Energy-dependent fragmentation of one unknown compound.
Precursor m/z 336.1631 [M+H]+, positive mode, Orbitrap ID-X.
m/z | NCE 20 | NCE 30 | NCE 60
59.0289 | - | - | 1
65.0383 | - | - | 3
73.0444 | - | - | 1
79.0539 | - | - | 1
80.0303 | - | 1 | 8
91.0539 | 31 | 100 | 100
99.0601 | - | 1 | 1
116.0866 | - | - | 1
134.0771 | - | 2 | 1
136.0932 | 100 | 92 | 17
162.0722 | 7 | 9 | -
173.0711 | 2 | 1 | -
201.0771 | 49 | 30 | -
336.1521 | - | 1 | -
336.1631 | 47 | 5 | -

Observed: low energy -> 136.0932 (C6H12F2N+) base peak; high energy -> 91.0539 (C7H7+) base peak.
{"formula": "C16H19F2N5O", "name": "N-(1-benzyl-1H-1,2,3-triazol-4-yl)-2-(difluoromethyl)piperidine-1-carboxamide", "smiles": "O=C(Nc1cn(Cc2ccccc2)nn1)N1CCCCC1C(F)F"}
